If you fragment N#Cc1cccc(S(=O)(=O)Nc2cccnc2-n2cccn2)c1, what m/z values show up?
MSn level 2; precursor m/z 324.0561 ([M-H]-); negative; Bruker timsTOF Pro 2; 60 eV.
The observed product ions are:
+++ [>30%]: 157.052 [C8H5N4-]; 132.057; 131.049; 102.035 [C7H4N-]
++ [5-30%]: 192.056; 159.067 [C8H7N4-]; 118.041; 118.030
CCS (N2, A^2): 169.0
